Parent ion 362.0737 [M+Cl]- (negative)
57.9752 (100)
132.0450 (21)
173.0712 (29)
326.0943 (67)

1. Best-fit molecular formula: C17H17N3O2S
2. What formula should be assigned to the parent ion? C17H17ClN3O2S-
3. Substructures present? amide; benzene ring; furan
4. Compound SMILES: CC1=C(C(=O)Nc2ccccc2)C(c2ccc(C)o2)NC(=S)N1
5. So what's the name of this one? 6-methyl-4-(5-methyl-2-furyl)-N-phenyl-2-thioxo-1,2,3,4-tetrahydro-5-pyrimidinecarboxamide
6. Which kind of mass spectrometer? Orbitrap ID-X, MSn scans merged into one pseudo-MS2
7. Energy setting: merged NCE 15/20/40/60
